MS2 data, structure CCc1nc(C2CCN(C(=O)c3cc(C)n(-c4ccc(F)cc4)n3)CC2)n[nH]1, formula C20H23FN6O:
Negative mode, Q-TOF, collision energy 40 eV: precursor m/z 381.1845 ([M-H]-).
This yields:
strong (>30%): 150.1037 [C8H12N3-] 162.1037 [C9H12N3-] 175.0678 [C10H8FN2-] 381.1845 [C20H22FN6O-]
medium (5-30%): 110.0409 134.0414 135.0803 148.0571
weak (<5%): 179.1304 [C9H15N4-]
Ion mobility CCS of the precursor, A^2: 208.9
